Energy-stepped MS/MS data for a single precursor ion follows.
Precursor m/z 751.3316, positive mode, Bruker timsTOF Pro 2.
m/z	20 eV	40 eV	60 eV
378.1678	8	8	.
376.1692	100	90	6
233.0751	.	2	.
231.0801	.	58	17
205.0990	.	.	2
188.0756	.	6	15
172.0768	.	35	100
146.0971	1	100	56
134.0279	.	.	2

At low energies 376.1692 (C19H26N3O3S+) dominates the spectrum; 172.0768 (C11H10NO+) does so at high energies.
{"adduct": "[2M+H]+", "fragments": "376.1692 C19H26N3O3S+; 188.0756 C8H14NO2S+; 172.0768 C11H10NO+; 146.0971 C10H12N+", "formula": "C19H25N3O3S", "smiles": "Cc1ccc2[nH]c(C(=O)NC3CCCN(S(=O)(=O)C4CC4)C3)cc2c1C", "name": "N-[(3R)-1-(cyclopropanesulfonyl)piperidin-3-yl]-4,5-dimethyl-1H-indole-2-carboxamide"}
